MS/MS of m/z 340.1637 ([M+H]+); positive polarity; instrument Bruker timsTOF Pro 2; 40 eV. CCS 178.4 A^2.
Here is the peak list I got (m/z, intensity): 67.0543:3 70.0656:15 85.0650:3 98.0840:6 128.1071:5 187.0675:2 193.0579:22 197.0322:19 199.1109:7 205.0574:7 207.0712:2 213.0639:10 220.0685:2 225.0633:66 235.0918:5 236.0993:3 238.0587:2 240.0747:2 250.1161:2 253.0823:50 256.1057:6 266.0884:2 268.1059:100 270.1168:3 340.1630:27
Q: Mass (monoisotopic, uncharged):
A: 339.1558
Q: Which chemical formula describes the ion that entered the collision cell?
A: C17H21F3N3O+
Q: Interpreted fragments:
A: 268.1059 C13H13F3N3+, 225.0633 C11H8F3N2+, 213.0639 C10H8F3N2+, 197.0322 C9H4F3N2+, 70.0656 C4H8N+
Q: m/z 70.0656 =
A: C4H8N+
Q: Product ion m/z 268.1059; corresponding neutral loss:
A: C4H8O
Q: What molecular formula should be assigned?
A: C17H20F3N3O
Q: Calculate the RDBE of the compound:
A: 8
Q: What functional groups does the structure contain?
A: tertiary amine; aniline nitrogen; nitrile; benzene ring; piperazine; trifluoromethyl
Q: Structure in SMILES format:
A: N#Cc1cc(N2CCN(CC3CCOC3)CC2)ccc1C(F)(F)F
Q: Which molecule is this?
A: 5-{4-[(oxolan-3-yl)methyl]piperazin-1-yl}-2-(trifluoromethyl)benzonitrile
